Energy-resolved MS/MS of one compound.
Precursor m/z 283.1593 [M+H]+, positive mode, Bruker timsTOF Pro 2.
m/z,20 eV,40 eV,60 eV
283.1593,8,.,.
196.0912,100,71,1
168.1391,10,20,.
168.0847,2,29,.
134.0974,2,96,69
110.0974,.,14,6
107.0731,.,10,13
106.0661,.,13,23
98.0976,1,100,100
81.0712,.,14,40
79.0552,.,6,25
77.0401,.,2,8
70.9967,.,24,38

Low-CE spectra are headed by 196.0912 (C9H14N3S+); high-CE spectra are headed by 98.0976 (C6H12N+).
Question: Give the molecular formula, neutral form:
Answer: C13H22N4OS
Question: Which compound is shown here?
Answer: N-propyl-1-{[(1,2,3-thiadiazol-4-yl)methyl]amino}cyclohexane-1-carboxamide
Question: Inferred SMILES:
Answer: CCCNC(=O)C1(NCc2csnn2)CCCCC1
